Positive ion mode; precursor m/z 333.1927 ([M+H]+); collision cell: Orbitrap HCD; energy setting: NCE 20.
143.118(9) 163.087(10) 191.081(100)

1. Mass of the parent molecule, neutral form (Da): 332.1848
2. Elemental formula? C17H24N4O3
3. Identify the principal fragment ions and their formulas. 191.081 C10H11N2O2+, 163.087 C9H11N2O+, 143.118 C7H15N2O+
4. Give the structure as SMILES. CC(C(=O)NCCCN1CCCC1=O)n1nc2c(cc1=O)CCC2
